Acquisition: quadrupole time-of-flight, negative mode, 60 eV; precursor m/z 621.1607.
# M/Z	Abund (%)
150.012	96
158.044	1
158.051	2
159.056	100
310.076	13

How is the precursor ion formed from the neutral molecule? [2M-H]-. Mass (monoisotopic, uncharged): 311.0841. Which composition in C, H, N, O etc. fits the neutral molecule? C15H13N5OS. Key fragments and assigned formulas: 310.076 C15H12N5OS-; 159.056 C9H7N2O-; 150.012 C6H4N3S-. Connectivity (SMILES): CC(Nc1ncnc2sccc12)c1ccc2[nH]c(=O)[nH]c2c1.
